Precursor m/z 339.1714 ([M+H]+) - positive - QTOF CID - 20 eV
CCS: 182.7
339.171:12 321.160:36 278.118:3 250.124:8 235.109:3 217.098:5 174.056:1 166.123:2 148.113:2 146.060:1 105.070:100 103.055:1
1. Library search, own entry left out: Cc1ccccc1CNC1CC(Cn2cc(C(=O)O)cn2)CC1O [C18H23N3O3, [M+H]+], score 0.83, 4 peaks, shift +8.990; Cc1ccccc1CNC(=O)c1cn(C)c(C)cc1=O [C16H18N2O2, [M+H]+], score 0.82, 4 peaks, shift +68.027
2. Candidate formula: C20H22N2O3
3. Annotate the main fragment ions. 321.160 C20H21N2O2+, 250.124 C17H16NO+, 105.070 C8H9+
4. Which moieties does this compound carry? amide; lactam; alcohol; benzene ring
5. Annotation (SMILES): Cc1ccc(CN(CCO)C(=O)CC2C(=O)Nc3ccccc32)cc1
6. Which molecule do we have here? N-(2-hydroxyethyl)-N-[(4-methylphenyl)methyl]-2-(2-oxo-2,3-dihydro-1H-indol-3-yl)acetamide
